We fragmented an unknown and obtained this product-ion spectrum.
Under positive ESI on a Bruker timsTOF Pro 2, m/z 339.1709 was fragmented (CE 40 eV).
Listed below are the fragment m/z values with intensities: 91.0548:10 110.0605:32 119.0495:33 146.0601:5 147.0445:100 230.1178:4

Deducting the [M+H]+ adduct from the precursor gives 339.1709 - 1.0073 = 338.1636 Da.
Only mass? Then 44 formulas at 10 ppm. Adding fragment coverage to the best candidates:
C17H23FN2O4 -1.7 ppm, 100%
C20H22N2O3 +1.7 ppm, 100%
C15H23ClN6O +4.2 ppm, 100%
Tied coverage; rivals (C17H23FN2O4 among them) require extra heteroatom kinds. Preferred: C20H22N2O3, +1.7 ppm, RDBE 11.
Consistent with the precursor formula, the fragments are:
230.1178 C14H16NO2+, loss of C6H7NO
147.0445 C9H7O2+, loss of C11H16N2O
146.0601 C9H8NO+, loss of C11H15NO2
119.0495 C8H7O+, loss of C12H16N2O2
110.0605 C6H8NO+, loss of C14H15NO2
91.0548 C7H7+, loss of C13H16N2O3; benzyl/tropylium
Suggested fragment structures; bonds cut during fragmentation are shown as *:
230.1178 *C1CCN(C(=O)c2ccc3c(c2)COC3)CC1
147.0445 *C(=O)c1ccc2c(c1)COC2
119.0495 *c1ccc2c(c1)COC2
110.0605 *Oc1ccncc1C
Identified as 4-{[1-(1,3-dihydro-2-benzofuran-5-carbonyl)piperidin-4-yl]oxy}-3-methylpyridine (C20H22N2O3); SMILES: Cc1cnccc1OC1CCN(C(=O)c2ccc3c(c2)COC3)CC1
